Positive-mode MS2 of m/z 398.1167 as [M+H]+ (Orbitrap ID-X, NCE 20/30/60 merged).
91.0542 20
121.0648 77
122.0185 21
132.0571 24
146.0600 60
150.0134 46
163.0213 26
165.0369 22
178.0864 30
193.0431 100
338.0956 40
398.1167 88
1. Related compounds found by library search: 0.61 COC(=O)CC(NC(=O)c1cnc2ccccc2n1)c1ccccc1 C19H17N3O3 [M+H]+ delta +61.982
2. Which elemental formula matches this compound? C20H19N3O4S
3. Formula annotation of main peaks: 338.0956 C18H16N3O2S+, 193.0431 C9H9N2OS+, 178.0864 C10H12NO2+, 146.0600 C9H8NO+, 132.0571 C9H8O+, 121.0648 C8H9O+, 91.0542 C7H7+
4. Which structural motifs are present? ester, amide, methoxy, benzene ring
5. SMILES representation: COC(=O)C(Cc1ccccc1)NC(=O)c1snnc1-c1ccc(OC)cc1
